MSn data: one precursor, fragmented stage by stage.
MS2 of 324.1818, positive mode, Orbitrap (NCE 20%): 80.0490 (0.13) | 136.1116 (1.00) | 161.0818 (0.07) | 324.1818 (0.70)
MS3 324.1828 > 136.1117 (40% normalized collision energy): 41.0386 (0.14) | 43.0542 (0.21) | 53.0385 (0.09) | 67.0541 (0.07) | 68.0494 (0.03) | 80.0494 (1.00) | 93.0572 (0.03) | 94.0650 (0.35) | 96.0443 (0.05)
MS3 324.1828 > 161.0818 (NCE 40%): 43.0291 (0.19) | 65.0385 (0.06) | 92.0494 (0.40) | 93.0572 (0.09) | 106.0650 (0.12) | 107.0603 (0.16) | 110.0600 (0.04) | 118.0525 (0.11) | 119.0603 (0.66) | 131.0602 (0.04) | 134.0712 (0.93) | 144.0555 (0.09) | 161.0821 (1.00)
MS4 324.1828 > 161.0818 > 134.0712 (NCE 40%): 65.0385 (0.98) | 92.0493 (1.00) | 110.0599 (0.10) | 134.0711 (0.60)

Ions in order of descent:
C18H22N5O+ -(C9H8N4O)-> C9H14N+
C18H22N5O+ -(C10H13NO)-> C8H9N4+ -(CHN)-> C7H8N3+
How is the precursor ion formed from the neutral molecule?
[M+H]+
Top-ranked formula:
C18H21N5O
Canonical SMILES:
CC(C)CC(C(=O)Nc1cccc(-c2ncn[nH]2)c1)n1cccc1
